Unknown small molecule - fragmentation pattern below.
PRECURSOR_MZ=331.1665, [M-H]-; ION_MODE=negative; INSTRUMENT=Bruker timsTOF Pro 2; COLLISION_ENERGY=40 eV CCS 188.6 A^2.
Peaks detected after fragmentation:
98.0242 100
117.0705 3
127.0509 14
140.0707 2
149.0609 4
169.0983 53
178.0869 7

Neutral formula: C18H24N2O4
Molecular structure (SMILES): CC(C)N1CC(C(=O)NCC(Cc2ccccc2)C(=O)O)CC1=O
